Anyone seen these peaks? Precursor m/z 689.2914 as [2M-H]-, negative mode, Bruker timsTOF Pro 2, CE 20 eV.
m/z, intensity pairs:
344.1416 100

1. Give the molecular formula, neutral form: C18H20FN3O3
2. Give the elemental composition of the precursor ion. C36H39F2N6O6-
